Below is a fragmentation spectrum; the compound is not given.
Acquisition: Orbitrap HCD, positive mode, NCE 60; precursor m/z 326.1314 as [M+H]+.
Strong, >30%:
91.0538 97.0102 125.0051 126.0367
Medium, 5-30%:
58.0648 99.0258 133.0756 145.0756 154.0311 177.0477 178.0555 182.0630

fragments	182.0630 C9H12NOS+, 145.0756 C9H9N2+, 126.0367 C6H8NS+, 125.0051 C6H5OS+, 97.0102 C5H5S+
formula	C18H19N3OS
rdbe	11
groups	amide, benzene ring, thiophene, imidazole
smiles	O=C(Cc1cccs1)NCCCn1ccnc1-c1ccccc1
